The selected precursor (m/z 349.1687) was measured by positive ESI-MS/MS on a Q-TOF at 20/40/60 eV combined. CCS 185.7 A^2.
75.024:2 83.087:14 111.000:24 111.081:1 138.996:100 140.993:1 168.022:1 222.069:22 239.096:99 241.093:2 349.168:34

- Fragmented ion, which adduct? [M+H]+
- Candidate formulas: C11H27Cl2FN6O (+2.0 ppm), C19H25ClN2O2 (+2.8 ppm), C12H27F2N2O5P (-3.3 ppm), C15H23F3N4S (+5.4 ppm); 57 CHNOPSFCl formulas within 10 ppm
- Molecular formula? C19H25ClN2O2
- Which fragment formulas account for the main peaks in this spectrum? 239.096 C12H16ClN2O+; 138.996 C7H4ClO+; 111.000 C6H4Cl+
- Annotation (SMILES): O=C(NC1CCN(C(=O)c2ccccc2Cl)CC1)C1CCCCC1
